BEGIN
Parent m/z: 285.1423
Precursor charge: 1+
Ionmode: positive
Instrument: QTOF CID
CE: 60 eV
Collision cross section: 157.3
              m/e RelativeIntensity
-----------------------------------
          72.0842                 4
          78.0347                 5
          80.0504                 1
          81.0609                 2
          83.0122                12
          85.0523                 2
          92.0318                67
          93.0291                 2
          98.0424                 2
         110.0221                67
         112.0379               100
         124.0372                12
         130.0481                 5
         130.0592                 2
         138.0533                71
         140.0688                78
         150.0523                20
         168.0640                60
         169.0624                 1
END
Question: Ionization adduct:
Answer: [M+H]+
Question: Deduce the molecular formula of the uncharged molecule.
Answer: C11H19F3N2O3
Question: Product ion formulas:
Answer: 168.0640 C6H9F3NO+, 150.0523 C6H7F3N+, 140.0688 C5H9F3N+, 138.0533 C5H7F3N+, 124.0372 C4H5F3N+, 112.0379 C3H5F3N+, 110.0221 C3H3F3N+, 92.0318 C3H4F2N+
Question: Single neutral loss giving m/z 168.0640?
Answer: C5H11NO2
Question: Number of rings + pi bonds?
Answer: 2
Question: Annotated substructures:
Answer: amide, alcohol, tertiary amine, morpholine, trifluoromethyl
Question: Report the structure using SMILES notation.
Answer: CC(C)(O)CNC(=O)C1COCCN1CC(F)(F)F
Question: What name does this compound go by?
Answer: N-(2-hydroxy-2-methylpropyl)-4-(2,2,2-trifluoroethyl)morpholine-3-carboxamide
